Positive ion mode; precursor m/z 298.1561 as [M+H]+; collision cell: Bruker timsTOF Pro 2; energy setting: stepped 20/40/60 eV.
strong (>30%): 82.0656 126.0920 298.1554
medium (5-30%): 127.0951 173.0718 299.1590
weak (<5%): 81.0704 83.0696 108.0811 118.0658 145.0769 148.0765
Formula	C17H19N3O2
Name	rac-3-(5-methyl-1-benzofuran-2-yl)-5-{[(3R,4R)-4-methylpyrrolidin-3-yl]methyl}-1,2,4-oxadiazole
Smiles	Cc1ccc2oc(-c3noc(CC4CNCC4C)n3)cc2c1
